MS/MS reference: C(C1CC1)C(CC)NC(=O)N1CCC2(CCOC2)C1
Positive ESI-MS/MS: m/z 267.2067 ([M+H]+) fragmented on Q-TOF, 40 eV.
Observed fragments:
abundant [30-100%]: 81.0703 93.0705 111.0813 126.0558 154.0871. less abundant [5-30%]: 77.0388 82.0654 83.0857 91.0547 124.0767 126.0923 128.1081.
CCS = 166.6
